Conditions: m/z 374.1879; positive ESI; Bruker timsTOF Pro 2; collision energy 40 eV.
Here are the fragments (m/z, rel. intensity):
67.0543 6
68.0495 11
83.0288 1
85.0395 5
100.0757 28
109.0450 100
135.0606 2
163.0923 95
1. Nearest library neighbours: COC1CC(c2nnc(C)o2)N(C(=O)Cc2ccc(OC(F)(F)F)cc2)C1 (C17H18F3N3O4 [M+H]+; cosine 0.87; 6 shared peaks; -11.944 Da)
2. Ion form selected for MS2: [M+H]+
3. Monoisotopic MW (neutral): 373.1802
4. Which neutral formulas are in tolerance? C13H24FN9OS (-0.6 ppm), C20H24FN3O3 (+1.2 ppm), C12H25F2N5O6 (+8.9 ppm), C14H31NO8S (+9.6 ppm); 69 CHNOPSFCl formulas within 10 ppm
5. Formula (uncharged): C20H24FN3O3
6. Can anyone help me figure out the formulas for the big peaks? 163.0923 C11H12F+, 109.0450 C7H6F+, 100.0757 C5H10NO+, 85.0395 C3H5N2O+, 68.0495 C4H6N+, 67.0543 C5H7+
7. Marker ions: 109.0450 = fluorobenzyl
8. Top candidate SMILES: COC1CC(c2nnc(C)o2)N(C(=O)C2(c3cccc(F)c3)CCCC2)C1
